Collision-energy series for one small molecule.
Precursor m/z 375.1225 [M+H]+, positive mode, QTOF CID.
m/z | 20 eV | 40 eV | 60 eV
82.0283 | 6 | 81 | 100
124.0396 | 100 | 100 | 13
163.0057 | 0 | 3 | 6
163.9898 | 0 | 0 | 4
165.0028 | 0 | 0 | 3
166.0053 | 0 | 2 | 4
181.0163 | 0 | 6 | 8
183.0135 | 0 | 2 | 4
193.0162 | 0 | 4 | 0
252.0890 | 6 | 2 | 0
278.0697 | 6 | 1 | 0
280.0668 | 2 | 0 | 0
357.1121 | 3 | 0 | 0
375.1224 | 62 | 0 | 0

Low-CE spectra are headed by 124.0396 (C6H6NO2+); high-CE spectra are headed by 82.0283 (C4H4NO+).
Q: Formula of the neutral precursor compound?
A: C18H19ClN4O3
Q: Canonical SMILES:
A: CCCN(Cc1nc2cc(Cl)ccc2c(=O)[nH]1)C(=O)c1c(C)noc1C
Q: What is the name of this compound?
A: N-[(7-chloro-4-oxo-3,4-dihydroquinazolin-2-yl)methyl]-3,5-dimethyl-N-propyl-1,2-oxazole-4-carboxamide
